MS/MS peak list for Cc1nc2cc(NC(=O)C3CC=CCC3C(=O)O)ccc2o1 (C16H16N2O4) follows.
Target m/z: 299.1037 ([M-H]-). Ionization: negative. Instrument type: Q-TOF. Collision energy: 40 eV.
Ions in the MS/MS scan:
147.056 = 100 / 173.036 = 23 / 104.037 = 18 / 132.033 = 16 / 255.114 = 13 / 107.050 = 12 / 253.098 = 6 / 227.082 = 6 / 133.030 = 5 / 151.040 = 5 / 106.030 = 3 / 251.083 = 2
